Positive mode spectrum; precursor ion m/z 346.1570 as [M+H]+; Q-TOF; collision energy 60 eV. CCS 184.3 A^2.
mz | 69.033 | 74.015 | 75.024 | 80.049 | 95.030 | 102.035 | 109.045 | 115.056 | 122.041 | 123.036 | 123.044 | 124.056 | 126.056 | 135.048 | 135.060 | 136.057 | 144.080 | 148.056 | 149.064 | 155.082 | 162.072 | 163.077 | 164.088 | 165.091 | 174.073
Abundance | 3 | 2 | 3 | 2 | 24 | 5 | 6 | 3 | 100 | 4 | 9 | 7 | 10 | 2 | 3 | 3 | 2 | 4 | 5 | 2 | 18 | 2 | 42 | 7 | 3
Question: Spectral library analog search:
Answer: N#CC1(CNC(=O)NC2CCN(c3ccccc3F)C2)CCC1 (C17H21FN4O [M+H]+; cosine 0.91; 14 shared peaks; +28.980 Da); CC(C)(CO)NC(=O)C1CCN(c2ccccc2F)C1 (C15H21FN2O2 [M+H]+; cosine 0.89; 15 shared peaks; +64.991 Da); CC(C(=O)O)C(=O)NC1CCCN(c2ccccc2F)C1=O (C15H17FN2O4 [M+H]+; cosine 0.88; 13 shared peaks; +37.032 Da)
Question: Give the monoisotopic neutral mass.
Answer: 345.1489
Question: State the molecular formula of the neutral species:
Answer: C18H20FN3O3
Question: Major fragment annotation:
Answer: 164.088 C10H11FN+, 122.041 C7H5FN+, 95.030 C6H4F+
Question: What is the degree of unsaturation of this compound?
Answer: 10
Question: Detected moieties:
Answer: amide, alcohol, aniline nitrogen, benzene ring, pyrrolidine, aryl fluoride
Question: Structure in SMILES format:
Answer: O=C(C1CCN(c2ccccc2F)C1)N1CC(c2cc(CO)on2)C1
